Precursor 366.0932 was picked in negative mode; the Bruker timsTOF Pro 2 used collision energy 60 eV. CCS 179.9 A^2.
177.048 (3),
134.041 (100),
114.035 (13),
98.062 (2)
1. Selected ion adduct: [M-H]-
2. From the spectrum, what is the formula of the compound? C16H18FN3O4S
3. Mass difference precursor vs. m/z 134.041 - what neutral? C8H12N2O4S
4. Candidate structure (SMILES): CNC(=O)CC1CS(=O)(=O)CCN1C(=O)c1cc2c(F)cccc2[nH]1
5. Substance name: 2-[4-(4-fluoro-1H-indole-2-carbonyl)-1,1-dioxo-1lambda6-thiomorpholin-3-yl]-N-methylacetamide
